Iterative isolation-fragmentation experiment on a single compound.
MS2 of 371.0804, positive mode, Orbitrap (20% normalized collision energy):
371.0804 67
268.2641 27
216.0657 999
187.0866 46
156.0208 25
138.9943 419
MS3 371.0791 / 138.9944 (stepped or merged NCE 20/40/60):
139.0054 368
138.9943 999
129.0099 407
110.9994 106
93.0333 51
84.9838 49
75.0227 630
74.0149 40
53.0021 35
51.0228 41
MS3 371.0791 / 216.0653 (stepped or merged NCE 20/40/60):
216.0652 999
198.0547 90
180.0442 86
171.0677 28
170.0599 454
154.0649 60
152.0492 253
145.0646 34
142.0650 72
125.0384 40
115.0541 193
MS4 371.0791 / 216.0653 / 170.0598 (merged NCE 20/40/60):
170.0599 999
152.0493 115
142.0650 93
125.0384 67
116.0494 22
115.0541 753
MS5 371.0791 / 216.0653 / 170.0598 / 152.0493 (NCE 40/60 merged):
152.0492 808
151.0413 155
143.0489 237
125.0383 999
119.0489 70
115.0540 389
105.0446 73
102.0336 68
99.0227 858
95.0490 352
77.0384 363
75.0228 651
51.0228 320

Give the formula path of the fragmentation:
C19H16ClN2O4+, minus C12H12N2O3 gives C7H4ClO+
C19H16ClN2O4+, minus C7H6ClNO gives C12H10NO3+, minus CH2O2 gives C11H8NO+, minus H2O gives C11H6N+
Note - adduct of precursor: [M+H]+
Elemental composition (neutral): C19H15ClN2O4
Chemical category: Benzene and substituted derivatives / Benzoic acids and derivatives
Best-matching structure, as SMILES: C(=O)(NC(Cc1cc(=O)[nH]c2ccccc12)C(=O)O)c1ccc(Cl)cc1
Identity: rebamipide
